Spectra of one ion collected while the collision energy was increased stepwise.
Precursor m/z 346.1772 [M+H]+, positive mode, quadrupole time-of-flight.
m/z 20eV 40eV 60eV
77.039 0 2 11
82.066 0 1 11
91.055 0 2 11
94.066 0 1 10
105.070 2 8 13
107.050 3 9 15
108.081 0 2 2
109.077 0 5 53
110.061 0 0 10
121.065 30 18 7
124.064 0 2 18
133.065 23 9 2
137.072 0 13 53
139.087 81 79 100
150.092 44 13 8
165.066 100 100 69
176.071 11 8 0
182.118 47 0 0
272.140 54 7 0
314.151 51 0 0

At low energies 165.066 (C8H9N2O2+) dominates the spectrum; 139.087 (C7H11N2O+) does so at high energies.
Assigned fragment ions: 314.151 C17H20N3O3+; 272.140 C15H18N3O2+; 182.118 C10H16NO2+; 176.071 C10H10NO2+; 165.066 C8H9N2O2+; 150.092 C9H12NO+; 139.087 C7H11N2O+; 137.072 C7H9N2O+. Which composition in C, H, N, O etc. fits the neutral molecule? C18H23N3O4. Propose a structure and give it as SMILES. O=C(Nc1c(C)ccn(C)c1=O)N1CCCC1c1ccc(COC)o1. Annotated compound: N-(1,4-dimethyl-2-oxo-1,2-dihydropyridin-3-yl)-2-[5-(methoxymethyl)furan-2-yl]pyrrolidine-1-carboxamide.
